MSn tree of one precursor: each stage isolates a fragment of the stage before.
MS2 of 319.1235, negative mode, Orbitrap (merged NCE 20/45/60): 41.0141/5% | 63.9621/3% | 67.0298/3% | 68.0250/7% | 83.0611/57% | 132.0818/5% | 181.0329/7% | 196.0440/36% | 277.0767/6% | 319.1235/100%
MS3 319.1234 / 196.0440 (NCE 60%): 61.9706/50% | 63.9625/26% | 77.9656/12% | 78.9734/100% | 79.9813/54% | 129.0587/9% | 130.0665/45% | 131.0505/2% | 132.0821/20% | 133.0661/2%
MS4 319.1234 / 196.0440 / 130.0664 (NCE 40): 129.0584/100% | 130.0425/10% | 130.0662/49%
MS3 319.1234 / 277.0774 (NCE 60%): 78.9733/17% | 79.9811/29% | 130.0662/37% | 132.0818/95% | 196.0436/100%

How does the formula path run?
C15H19N4O2S-, minus C6H9N3 gives C9H10NO2S-
C15H19N4O2S-, minus C3H6 gives C12H13N4O2S-
Adduct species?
[M-H]-
Molecular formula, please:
C15H20N4O2S
Report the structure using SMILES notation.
CC(C)n1ncnc1CNS(=O)(=O)c1ccc2c(c1)CCC2
